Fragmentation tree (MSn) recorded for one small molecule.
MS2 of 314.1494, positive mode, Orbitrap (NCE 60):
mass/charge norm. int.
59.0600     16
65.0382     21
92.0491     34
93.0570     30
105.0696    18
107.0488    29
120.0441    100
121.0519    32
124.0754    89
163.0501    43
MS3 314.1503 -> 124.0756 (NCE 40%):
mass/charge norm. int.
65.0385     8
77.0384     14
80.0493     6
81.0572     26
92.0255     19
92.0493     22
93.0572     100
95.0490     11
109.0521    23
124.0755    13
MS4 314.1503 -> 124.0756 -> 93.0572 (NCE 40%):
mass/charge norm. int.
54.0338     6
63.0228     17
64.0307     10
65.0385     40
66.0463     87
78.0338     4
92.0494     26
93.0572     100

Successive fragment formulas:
C17H20N3O3+ -(C10H10N2O2)-> C7H10NO+ -(CH3O)-> C6H7N+
Q: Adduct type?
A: [M+H]+
Q: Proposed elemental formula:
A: C17H19N3O3
Q: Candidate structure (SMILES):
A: C(=O)(NN=Cc1ccccc1OCC)Nc1ccc(OC)cc1
